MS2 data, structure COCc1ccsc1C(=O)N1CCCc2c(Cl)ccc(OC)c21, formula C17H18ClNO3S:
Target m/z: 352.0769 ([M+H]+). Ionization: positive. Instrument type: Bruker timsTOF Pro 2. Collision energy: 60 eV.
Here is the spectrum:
231.999 100 C12H7ClNS+
125.007 69 C6H5OS+
260.030 53 C14H11ClNS+
224.053 24 C14H10NS+
197.030 22
97.011 19 C5H5S+
196.022 11
243.999 10 C13H7ClNS+
210.038 10
223.046 9 C14H9NS+
252.049 9 C15H10NOS+
194.038 8 C10H9ClNO+
186.038 6
228.059 6
238.034 5 C14H8NOS+
192.081 5
